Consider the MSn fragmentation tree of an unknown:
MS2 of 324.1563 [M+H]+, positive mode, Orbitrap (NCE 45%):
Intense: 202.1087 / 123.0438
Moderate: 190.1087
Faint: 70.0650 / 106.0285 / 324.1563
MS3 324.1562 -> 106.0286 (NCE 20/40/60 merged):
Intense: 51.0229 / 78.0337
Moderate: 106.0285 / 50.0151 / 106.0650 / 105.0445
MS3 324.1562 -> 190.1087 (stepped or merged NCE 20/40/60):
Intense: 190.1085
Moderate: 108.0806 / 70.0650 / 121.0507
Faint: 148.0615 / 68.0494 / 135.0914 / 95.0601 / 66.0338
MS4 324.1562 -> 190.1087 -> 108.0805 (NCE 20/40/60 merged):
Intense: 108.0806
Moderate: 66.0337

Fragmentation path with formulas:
C16H18N7O+ -(C10H14N6)-> C6H4NO+
C16H18N7O+ -(C7H6N2O)-> C9H12N5+
Question: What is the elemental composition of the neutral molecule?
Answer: C16H17N7O
Question: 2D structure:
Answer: O=C(NCc1nnc2ccc(N3CCCC3)nn12)c1ccncc1
